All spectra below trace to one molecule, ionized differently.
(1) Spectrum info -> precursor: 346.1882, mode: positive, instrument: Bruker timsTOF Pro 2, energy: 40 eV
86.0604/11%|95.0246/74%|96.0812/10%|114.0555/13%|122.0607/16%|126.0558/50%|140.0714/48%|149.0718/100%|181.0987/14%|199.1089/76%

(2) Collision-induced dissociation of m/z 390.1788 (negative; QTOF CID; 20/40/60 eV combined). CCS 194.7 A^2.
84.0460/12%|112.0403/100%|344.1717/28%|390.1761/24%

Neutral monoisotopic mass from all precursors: 345.1809 from 346.1882 as [M+H]+; 345.1806 from 390.1788 as [M+HCOO]-.
Question: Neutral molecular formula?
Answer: C17H23N5O3
Question: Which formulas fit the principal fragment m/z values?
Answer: from the [M+HCOO]- precursor, 344.1717 C17H22N5O3-, 112.0403 C5H6NO2-, 84.0460 C4H6NO-
Question: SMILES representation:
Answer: n1(CC2CC2)cc(C(=O)N2CC(N3CC(C(=O)NC)CC3=O)C2)cn1
